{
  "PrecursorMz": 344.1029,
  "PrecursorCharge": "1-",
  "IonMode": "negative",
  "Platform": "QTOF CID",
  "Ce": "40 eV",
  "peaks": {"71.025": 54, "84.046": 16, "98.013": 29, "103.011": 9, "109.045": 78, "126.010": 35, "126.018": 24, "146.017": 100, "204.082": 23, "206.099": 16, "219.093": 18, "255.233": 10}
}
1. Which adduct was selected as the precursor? [M-H]-
2. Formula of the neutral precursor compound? C15H15F4N3O2
3. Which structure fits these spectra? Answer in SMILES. C(c1cccc(F)c1)C(C)CC(=O)NCc1nc(C(F)(F)F)no1
4. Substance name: 4-(3-fluorophenyl)-3-methyl-N-{[3-(trifluoromethyl)-1,2,4-oxadiazol-5-yl]methyl}butanamide
